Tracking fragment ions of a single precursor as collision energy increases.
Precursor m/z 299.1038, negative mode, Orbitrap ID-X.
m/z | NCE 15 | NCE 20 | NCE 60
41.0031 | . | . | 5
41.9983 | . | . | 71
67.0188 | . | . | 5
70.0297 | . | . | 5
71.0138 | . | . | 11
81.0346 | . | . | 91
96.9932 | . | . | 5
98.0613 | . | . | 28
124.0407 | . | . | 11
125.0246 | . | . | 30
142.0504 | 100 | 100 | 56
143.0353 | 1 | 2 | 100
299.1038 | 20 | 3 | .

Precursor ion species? [M-H]-
Formula: C16H16N2O4
In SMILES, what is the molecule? O=C(O)C1CCC1C(=O)NCc1c[nH]c(=O)c2ccccc12
Chemical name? rac-(1R,2R)-2-{[(1-oxo-1,2-dihydroisoquinolin-4-yl)methyl]carbamoyl}cyclobutane-1-carboxylic acid
